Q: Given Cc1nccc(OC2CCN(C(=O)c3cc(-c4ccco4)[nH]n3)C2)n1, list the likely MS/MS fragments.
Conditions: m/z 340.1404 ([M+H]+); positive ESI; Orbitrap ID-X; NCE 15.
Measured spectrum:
Abundant (> 30 %): 230.092 [C12H12N3O2+]. Less abundant (5–30 %): 340.140 [C17H18N5O3+] 179.045 111.055 [C5H7N2O+] 70.065 [C4H8N+]. Low abundance (≤ 5 %): 161.036.
